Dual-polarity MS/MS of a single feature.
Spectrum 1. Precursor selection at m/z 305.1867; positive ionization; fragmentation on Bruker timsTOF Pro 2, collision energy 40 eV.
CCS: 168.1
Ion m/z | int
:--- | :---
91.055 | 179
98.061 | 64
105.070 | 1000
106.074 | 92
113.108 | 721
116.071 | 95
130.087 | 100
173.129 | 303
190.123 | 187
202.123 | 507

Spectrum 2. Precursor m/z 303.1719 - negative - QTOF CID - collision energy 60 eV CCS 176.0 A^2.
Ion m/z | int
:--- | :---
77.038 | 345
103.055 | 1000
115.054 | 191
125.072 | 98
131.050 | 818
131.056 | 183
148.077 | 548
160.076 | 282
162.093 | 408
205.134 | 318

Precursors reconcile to 304.1794 from 305.1867 as [M+H]+, 304.1792 from 303.1719 as [M-H]-.
FORMULA	C17H24N2O3
FRAGMENTS	from the [M+H]+ precursor, 202.123 C13H16NO+; 190.123 C12H16NO+; 173.129 C8H17N2O2+; 113.108 C6H13N2+; 105.070 C8H9+
SMILES	C(=O)(O)CCN1CCCN(C(=O)CCc2ccccc2)CC1
NAME	3-[4-(3-phenylpropanoyl)-1,4-diazepan-1-yl]propanoic acid
